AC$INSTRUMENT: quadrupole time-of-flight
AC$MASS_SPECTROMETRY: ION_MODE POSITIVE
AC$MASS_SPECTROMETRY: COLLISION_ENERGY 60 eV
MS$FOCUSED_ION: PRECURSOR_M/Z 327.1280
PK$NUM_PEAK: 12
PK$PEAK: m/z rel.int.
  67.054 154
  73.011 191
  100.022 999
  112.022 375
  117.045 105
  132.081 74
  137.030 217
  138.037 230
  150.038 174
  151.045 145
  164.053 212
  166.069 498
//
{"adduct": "[M+H]+", "neutral_mass": "326.1201", "precursor_ion": "C17H19N4OS+", "fragments": "166.069 C9H12NS+, 112.022 C5H6NS+, 100.022 C4H6NS+", "formula": "C17H18N4OS", "smiles": "c1(C2(NC(=O)c3ccc(C#N)c(C)n3)CCCC2)nc(C)cs1"}
